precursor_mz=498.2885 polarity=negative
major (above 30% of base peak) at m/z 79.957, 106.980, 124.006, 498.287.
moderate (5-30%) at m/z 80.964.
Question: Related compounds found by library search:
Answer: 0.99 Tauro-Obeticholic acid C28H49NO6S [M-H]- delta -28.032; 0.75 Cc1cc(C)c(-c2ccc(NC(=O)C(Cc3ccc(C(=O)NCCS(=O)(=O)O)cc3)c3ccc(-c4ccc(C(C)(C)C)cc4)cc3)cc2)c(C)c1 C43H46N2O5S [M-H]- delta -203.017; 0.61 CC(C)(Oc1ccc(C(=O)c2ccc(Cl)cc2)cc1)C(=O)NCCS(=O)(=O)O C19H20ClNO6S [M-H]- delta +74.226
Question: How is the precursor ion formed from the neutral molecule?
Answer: [M-H]-
Question: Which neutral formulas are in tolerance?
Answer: C26H45NO6S (-2.0 ppm), C22H38F5N5O2 (+2.4 ppm), C22H41N7O4S (+3.4 ppm), C23H46FNO7S (-4.3 ppm); 52 CHNOPSFCl formulas within 5 ppm
Question: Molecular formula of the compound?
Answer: C26H45NO6S
Question: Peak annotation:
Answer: 124.006 C2H6NO3S-, 106.980 C2H3O3S-, 79.957 O3S-
Question: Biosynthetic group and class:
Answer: Terpenoids > Steroids
Question: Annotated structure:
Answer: C1CC2C3C(O)CC4CC(O)CCC4(C)C3CCC2(C)C1C(C)CCC(=O)NCCS(=O)(=O)O
Question: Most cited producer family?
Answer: Hominidae
Question: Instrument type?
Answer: Orbitrap ID-X
Question: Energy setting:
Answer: NCE 60%
